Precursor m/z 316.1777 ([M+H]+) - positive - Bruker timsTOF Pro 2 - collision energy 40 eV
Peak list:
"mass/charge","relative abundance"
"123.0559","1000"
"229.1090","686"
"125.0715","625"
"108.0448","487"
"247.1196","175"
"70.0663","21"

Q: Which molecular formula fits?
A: C16H21N5O2
Q: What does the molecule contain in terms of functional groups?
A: amide, secondary amine, pyridine, pyrrolidine, pyrazole
Q: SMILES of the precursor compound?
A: Cc1n[nH]c(C(=O)NCc2cc(OC3CCNC3)ccn2)c1C
Q: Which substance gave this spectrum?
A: 3,4-dimethyl-N-{[4-(pyrrolidin-3-yloxy)pyridin-2-yl]methyl}-1H-pyrazole-5-carboxamide
